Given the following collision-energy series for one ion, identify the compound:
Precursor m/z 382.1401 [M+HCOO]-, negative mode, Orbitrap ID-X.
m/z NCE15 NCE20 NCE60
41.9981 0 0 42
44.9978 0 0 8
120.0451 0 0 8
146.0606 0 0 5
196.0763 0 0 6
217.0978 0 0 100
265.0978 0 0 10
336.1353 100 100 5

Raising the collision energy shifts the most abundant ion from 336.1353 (C19H18N3O3-) to 217.0978 (C12H13N2O2-).
1. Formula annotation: C19H19N3O3
2. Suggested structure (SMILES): C1CN(C(=O)c2ccc(C(=O)Nc3ccccc3)cc2)CCC(=O)N1
